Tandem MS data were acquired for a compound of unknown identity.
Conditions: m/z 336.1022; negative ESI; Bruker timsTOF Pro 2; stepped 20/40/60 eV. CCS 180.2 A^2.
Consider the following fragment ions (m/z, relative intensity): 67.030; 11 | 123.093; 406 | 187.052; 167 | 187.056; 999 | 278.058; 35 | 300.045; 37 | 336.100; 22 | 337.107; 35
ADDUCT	[M-H]-
FORMULA	C15H19N3O4S
SMILES	CC(C)Cn1cnc(S(=O)(=O)Nc2ccc(CC(=O)O)cc2)c1
